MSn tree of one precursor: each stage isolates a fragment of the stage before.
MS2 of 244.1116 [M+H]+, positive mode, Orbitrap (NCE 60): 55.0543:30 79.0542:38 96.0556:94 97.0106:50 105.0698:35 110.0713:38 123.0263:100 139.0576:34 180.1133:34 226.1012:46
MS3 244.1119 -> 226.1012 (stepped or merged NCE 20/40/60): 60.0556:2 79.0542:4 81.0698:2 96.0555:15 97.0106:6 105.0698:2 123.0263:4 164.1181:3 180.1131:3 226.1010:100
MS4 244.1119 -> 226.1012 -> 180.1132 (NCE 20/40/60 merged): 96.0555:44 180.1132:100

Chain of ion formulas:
C10H18N3O2S+ -(H2O)-> C10H16N3OS+ -(CH2S)-> C9H14N3O+
1. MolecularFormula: C10H17N3O2S
2. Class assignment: Organoheterocyclic compounds / Biotin and derivatives
3. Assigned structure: NC1=NC2C(CSC2CCCCC(=O)O)N1
